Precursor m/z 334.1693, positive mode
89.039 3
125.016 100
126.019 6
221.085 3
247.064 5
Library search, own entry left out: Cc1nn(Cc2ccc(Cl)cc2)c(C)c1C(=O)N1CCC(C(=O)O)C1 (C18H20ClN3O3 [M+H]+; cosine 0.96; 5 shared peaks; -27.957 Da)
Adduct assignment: [M+H]+
Anyone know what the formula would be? C18H24ClN3O
Assign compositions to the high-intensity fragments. 247.064 C13H12ClN2O+, 125.016 C7H6Cl+
What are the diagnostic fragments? 125.016 = chlorobenzyl
Can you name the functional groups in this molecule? amide; benzene ring; pyrazole; aryl chloride
What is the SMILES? CCC(CC)NC(=O)c1c(C)nn(Cc2ccccc2Cl)c1C
Which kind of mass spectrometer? Bruker timsTOF Pro 2
Which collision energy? 40 eV
